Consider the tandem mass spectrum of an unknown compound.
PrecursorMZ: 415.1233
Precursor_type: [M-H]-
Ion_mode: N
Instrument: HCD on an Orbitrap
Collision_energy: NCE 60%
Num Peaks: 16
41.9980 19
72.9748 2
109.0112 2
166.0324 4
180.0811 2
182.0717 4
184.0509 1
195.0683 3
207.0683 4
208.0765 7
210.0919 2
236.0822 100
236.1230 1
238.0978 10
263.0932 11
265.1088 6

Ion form [M-H]-; neutral M computed as 415.1233 + 1.0073 = 416.1306.
Elemental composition C23H20N4O2S (-0.3 ppm, RDBE 16), picked from 102 formulas within 5 ppm.
Main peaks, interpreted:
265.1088 C15H13N4O-, loss of C8H6OS
263.0932 C15H11N4O-, loss of C8H8OS
238.0978 C14H12N3O-, loss of C9H7NOS
236.0822 C14H10N3O-, loss of C9H9NOS
207.0683 C12H7N4-, loss of C11H12O2S
166.0324 C8H8NOS-, loss of C15H11N3O
41.9980 CNO-, loss of C22H19N3OS; cyanate
This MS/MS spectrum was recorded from c12cc(-c3ccccc3)[nH]n1c(=O)c1c(n2)CCN(C(=O)CSc2ccccc2)C1, which has the formula C23H20N4O2S.
